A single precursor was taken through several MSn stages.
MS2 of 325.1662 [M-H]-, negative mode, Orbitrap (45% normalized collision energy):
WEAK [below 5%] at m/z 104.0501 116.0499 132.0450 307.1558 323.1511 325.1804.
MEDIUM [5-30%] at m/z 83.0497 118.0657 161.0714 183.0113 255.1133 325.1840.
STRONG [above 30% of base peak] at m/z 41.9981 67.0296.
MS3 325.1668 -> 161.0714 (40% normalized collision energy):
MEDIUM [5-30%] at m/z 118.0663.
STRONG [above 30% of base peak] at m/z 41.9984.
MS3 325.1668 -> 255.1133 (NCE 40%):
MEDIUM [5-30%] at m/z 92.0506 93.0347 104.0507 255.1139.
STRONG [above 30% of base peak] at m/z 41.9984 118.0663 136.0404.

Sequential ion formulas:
C18H21N4O2- -(C9H12N2O)-> C9H9N2O-
{"formula": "C18H22N4O2", "smiles": "O=C(NC1CC(Cn2cccn2)CC1O)c1ccnc2c1CCC2"}
